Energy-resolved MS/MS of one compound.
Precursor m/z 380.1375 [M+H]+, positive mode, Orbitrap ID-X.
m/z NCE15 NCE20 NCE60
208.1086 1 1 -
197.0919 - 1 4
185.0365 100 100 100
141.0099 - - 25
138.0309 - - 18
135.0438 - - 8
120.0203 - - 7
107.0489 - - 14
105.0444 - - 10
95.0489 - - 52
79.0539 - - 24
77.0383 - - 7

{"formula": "C18H22ClN3O4", "smiles": "COc1cc(CNC(=O)c2n[nH]c3c2CC(C)OC3C)cc(Cl)c1OC"}
